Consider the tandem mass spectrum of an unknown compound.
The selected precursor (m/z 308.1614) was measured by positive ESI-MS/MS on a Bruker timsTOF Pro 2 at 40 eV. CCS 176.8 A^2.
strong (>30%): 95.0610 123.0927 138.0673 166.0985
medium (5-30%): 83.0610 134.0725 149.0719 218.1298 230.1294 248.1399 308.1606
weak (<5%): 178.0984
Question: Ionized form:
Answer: [M+H]+
Question: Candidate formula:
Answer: C15H21N3O4
Question: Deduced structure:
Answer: Cn1nc(C(=O)NC2(CC(=O)O)CCOCC2)cc1C1CC1
Question: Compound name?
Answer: 2-[4-(5-cyclopropyl-1-methyl-1H-pyrazole-3-amido)oxan-4-yl]acetic acid
